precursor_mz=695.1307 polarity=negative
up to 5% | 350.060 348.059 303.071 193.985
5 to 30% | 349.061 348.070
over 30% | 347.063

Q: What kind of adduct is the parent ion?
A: [2M-H]-
Q: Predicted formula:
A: C17H17ClN2O2S
Q: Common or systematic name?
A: 7-{[4-(3-chlorophenyl)-1,3-thiazol-2-yl]methyl}-7-azabicyclo[2.2.1]heptane-2-carboxylic acid
Q: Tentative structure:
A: O=C(O)C1CC2CCC1N2Cc1nc(-c2cccc(Cl)c2)cs1
Q: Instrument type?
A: Bruker timsTOF Pro 2
Q: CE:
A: 40 eV
Q: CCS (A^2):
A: 258.0
